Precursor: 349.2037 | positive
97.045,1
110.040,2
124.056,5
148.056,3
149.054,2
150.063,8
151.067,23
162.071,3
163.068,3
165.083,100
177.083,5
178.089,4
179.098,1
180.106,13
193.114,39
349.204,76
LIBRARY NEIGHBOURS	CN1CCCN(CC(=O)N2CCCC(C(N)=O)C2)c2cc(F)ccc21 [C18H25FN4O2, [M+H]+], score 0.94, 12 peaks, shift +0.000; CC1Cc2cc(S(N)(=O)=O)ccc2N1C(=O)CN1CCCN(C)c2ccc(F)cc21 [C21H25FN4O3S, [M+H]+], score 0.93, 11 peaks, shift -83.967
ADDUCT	[M+H]+
FORMULA	C18H25FN4O2
FRAGMENTS	193.114 C11H14FN2+; 180.106 C10H13FN2+; 177.083 C10H10FN2+; 165.083 C9H10FN2+; 163.068 C9H8FN2+; 151.067 C8H8FN2+; 148.056 C9H7FN+; 124.056 C7H7FN+
RDBE	8
SMILES	CC(=O)N1CCN(C(=O)CN2CCCN(C)c3ccc(F)cc32)CC1
INSTRUMENT	Bruker timsTOF Pro 2
COLLISION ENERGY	stepped 20/40/60 eV
CCS	182.8
